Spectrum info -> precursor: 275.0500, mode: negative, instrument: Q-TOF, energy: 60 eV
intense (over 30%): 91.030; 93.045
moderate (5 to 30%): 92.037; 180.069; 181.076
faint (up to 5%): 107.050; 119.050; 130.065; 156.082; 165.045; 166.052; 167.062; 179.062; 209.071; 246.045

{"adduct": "[M-H]-", "neutral_mass": "276.0569", "candidate_formulas": "C11H6F2N6O (+0.6 ppm), C9H15ClF2O5 (-1.2 ppm), C13H12N2O3S (+1.5 ppm), C6H15ClFN4O3P (+6.7 ppm), C13H12F4S (-8.4 ppm); 48 CHNOPSFCl formulas within 10 ppm", "formula": "C13H12N2O3S", "fragments": "119.050 C8H7O-, 93.045 C5H5N2-, 91.030 C5H3N2-", "smiles": "O=S(=O)(Nc1cccnc1)c1ccc2c(c1)COC2"}
